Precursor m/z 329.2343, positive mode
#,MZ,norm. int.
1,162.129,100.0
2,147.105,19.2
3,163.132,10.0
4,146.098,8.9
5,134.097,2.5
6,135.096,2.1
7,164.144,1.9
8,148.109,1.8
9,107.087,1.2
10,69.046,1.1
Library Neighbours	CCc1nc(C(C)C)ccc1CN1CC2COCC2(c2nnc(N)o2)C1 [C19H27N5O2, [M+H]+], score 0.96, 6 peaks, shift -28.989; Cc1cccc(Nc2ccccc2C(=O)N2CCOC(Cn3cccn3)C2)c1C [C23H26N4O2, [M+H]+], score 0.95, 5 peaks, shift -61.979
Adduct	[M+H]+
Candidate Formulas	C19H28N4O (+2.2 ppm), C9H26F2N10O (+3.4 ppm), C19H36S2 (+3.6 ppm), C16H32N4OS (-8.1 ppm); 13 CHNOPSFCl formulas within 10 ppm
Formula	C19H28N4O
Smiles	CCc1nc(C(C)C)ccc1CN1CC(OC)CC1c1ncc[nH]1
Instrument	Bruker timsTOF Pro 2
Collision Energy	40 eV
Ccs	177.9
